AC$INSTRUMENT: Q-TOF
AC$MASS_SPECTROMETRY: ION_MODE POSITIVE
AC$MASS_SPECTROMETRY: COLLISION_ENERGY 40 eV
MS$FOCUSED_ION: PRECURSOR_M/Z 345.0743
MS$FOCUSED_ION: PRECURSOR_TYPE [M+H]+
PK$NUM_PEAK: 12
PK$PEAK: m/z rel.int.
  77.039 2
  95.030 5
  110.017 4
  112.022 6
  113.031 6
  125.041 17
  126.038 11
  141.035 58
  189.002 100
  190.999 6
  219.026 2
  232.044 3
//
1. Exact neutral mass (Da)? 344.0665
2. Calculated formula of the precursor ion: C14H18FN2O3S2+
3. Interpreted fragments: 232.044 C9H11FNO3S+, 189.002 C7H6FO3S+, 125.041 C7H6FO+, 112.022 C5H6NS+, 110.017 C6H3FO+, 95.030 C6H4F+
4. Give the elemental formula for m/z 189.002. C7H6FO3S+
5. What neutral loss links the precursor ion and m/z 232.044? C5H7NS
6. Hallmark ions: 77.039 = phenyl
7. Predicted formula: C14H17FN2O3S2
8. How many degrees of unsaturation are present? 7
9. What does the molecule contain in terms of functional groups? methoxy; sulfonamide; benzene ring; thiazole; aryl fluoride
10. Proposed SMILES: COc1ccc(S(=O)(=O)N(C)CCc2ncc(C)s2)c(F)c1
